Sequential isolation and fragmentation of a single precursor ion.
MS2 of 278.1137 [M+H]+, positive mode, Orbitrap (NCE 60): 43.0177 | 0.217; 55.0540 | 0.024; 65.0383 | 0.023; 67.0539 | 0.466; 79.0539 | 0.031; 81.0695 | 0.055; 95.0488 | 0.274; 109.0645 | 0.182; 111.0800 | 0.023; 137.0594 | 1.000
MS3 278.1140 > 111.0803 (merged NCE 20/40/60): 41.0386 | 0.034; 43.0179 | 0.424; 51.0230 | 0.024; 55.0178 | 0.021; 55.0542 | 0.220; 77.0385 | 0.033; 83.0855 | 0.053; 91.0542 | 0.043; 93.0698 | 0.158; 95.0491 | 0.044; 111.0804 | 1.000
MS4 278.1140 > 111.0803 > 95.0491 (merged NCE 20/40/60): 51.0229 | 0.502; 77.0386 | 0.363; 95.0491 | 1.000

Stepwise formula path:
C13H16N3O4+ -(C6H5N3O3)-> C7H11O+ -(CH4)-> C6H7O+
Question: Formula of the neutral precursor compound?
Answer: C13H15N3O4
Question: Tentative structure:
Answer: Cc1oc(C)c(C(=O)Nc2cnn(CC(=O)O)c2)c1C
